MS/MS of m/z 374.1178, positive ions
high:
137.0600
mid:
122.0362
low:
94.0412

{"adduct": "[M+H]+", "formula": "C18H19N3O4S", "fragments": "137.0600 C8H9O2+; 122.0362 C5H4N3O+", "groups": "phenol, methoxy, tertiary amine, benzene ring, morpholine, thiophene", "name": "2-methoxy-5-({3-[3-(thiophen-2-yl)-1,2,4-oxadiazol-5-yl]morpholin-4-yl}methyl)phenol", "smiles": "COc1ccc(CN2CCOCC2c2nc(-c3cccs3)no2)cc1O", "instrument": "Bruker timsTOF Pro 2", "collision_energy": "40 eV", "ccs": "188.7"}
